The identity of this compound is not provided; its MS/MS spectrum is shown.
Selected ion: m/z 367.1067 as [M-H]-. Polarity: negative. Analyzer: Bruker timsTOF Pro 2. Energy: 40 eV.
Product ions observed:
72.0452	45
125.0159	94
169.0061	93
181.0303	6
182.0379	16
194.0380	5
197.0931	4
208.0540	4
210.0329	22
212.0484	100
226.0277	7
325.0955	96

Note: [M-H]- assumed; M = 367.1067 + 1.0073 = 368.1140 Da.
At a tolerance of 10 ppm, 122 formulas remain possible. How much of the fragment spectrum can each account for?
C17H21ClN2O5 +0.2 ppm, 99%
C16H21N2O6P +0.7 ppm, 100%
C12H18F2N4O7 -1.0 ppm, 100%
Fragment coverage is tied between C17H21ClN2O5 and C16H21N2O6P; the assignment is C17H21ClN2O5 (+0.2 ppm, RDBE 8).
My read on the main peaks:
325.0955 C15H18ClN2O4-, loss of ketene (C2H2O)
212.0484 C10H11ClNO2-, loss of C7H9NO3
210.0329 C10H9ClNO2-, loss of C7H11NO3
194.0380 C10H9ClNO-, loss of C7H11NO4
182.0379 C9H9ClNO-, loss of C8H11NO4
125.0159 C7H6Cl-, loss of C10H14N2O5
72.0452 C3H6NO-, loss of C14H14ClNO4
Result: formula C17H21ClN2O5, SMILES CC(=O)N(CC(=O)O)CC1CN(C(=O)c2ccc(Cl)c(C)c2)CCO1
